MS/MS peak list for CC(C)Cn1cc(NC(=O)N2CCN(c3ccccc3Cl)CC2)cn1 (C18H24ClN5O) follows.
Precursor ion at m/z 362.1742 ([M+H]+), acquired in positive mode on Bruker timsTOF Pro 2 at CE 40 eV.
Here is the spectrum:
ProductMz	110.0357	166.0983	197.0848	154.0427	119.0736
I(rel)	100	63	28	24	4
